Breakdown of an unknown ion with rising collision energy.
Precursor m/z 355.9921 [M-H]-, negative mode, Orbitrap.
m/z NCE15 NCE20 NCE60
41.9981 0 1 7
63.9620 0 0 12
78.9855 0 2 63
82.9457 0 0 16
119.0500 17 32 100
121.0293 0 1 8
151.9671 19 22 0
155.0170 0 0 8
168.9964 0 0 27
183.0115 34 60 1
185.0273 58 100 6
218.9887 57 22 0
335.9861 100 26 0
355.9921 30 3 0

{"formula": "C12H14Cl2FNO4S", "name": "Florfenicol", "smiles": "CS(=O)(=O)c1ccc(C(O)C(CF)NC(=O)C(Cl)Cl)cc1"}
